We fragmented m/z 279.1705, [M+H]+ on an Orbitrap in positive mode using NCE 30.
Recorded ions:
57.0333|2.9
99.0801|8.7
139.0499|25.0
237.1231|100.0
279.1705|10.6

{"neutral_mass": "278.1630", "formula": "C15H22N2O3", "fragments": "237.1231 C12H17N2O3+; 139.0499 C6H7N2O2+; 99.0801 C6H11O+", "neutral_losses": "C3H6 (propene) to 237.1231", "smiles": "CC(C)Oc1cncc(C(=O)NC2(C)CCCOC2)c1"}
